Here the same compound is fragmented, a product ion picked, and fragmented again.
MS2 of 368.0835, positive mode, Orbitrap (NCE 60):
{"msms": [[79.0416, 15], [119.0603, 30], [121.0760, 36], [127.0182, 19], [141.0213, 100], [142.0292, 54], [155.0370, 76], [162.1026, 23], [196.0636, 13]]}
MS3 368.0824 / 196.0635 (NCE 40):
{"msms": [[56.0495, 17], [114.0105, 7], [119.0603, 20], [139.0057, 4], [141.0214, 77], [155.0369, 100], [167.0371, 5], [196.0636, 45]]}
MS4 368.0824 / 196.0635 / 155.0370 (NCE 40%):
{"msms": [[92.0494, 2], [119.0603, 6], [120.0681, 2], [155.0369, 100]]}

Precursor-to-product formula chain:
C16H19ClN3O3S+, minus C7H8O3S gives C9H11ClN3+, minus C2H3N gives C7H8ClN2+
{"adduct": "[M+H]+", "formula": "C16H18ClN3O3S", "smiles": "COc1ccc(S(=O)(=O)N2CCN(c3ccncc3Cl)CC2)cc1"}
